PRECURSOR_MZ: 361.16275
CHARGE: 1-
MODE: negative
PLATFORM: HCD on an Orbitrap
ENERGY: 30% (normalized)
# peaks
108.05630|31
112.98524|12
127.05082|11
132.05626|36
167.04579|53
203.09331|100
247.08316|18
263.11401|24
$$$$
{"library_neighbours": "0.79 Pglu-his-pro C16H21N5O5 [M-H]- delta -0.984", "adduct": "[M-H]-", "candidate_formulas": "C12H27FN2O9 (-0.1 ppm), C16H22N6O4 (-0.6 ppm), C13H23FN6O5 (-3.8 ppm), C15H25F2N4O2P (+4.7 ppm), C9H27FN8O2S2 (+4.9 ppm); 35 CHNOPSFCl formulas within 5 ppm", "formula": "C16H22N6O4", "fragments": "263.11401 C12H15N4O3-, 203.09331 C10H11N4O-, 167.04579 C7H7N2O3-, 132.05626 C7H6N3-, 108.05630 C5H6N3-", "class": "Organic acids and derivatives > Carboxylic acids and derivatives > Amino acids, peptides, and analogues", "groups": "amide, lactam, pyrrolidine, imidazole", "smiles": "NC(=O)C1CCCN1C(=O)C(Cc1cnc[nH]1)NC(=O)C1CCC(=O)N1", "name": "protirelin", "reported_from": "Homo sapiens"}
